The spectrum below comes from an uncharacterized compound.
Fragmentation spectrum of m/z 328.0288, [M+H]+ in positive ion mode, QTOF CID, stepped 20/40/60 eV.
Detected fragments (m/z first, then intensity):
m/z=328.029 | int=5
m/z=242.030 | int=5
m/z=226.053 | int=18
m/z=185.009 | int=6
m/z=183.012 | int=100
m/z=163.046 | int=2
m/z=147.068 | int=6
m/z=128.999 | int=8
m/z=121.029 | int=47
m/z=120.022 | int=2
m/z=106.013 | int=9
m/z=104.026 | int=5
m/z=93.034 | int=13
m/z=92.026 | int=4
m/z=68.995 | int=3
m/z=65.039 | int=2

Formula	C11H12F3NO3S2
Smiles	CS(=O)(=O)c1ccc(C(=O)NCCSC(F)(F)F)cc1
